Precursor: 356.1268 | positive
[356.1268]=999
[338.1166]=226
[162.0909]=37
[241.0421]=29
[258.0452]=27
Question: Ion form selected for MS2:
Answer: [M+H]+
Question: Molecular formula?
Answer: C18H18ClN5O
Question: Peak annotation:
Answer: 338.1166 C18H17ClN5+; 162.0909 C10H12NO+
Question: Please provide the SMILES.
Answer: c1cn(-c2ncccc2Cl)nc1NC(=O)c1ccc(C(C)C)nc1C
Question: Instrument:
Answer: Orbitrap ID-X
Question: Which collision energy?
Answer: 20% (normalized)
